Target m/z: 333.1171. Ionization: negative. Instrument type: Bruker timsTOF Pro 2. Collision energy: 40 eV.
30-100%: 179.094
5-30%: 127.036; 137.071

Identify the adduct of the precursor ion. [M-H]-
What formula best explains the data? C16H16F2N4O2
Suggested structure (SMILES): Nc1nc(O)cc(C2CCN(C(=O)Cc3cc(F)ccc3F)C2)n1
